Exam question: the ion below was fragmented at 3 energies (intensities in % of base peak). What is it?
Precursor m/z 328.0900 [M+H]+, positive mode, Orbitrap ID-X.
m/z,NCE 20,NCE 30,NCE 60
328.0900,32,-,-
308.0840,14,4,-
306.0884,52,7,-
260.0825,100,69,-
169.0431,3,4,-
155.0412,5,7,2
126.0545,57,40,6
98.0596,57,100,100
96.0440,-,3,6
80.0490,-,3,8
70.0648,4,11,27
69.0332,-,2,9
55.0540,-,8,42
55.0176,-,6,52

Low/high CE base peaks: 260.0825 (C13H11FN3O2+) / 98.0596 (C5H8NO+).
fragments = 308.0840 C14H12F2N3O3+, 260.0825 C13H11FN3O2+, 98.0596 C5H8NO+, 70.0648 C4H8N+, 55.0540 C4H7+, 55.0176 C3H3O+
formula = C14H12F3N3O3
smiles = O=C1CC(c2nc(-c3cc(OC(F)F)ccc3F)no2)CCN1
